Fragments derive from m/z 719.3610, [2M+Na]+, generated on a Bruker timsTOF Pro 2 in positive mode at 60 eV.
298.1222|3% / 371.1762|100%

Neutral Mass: 348.1861
Formula: C16H26F2N2O4
Fragments: 298.1222 C13H19F2NNaO3+
Groups: amide; alcohol; piperidine
Smiles: CNC(=O)CC1(O)CCCN(C(=O)C(F)(F)C2(O)CCCCC2)C1
